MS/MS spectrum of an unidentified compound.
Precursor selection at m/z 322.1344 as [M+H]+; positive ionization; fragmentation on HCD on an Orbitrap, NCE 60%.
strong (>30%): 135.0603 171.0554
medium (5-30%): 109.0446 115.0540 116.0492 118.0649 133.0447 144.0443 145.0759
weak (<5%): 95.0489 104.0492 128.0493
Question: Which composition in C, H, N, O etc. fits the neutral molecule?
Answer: C19H16FN3O
Question: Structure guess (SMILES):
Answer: O=C(NC1CCc2ccc(F)cc21)c1cn[nH]c1-c1ccccc1
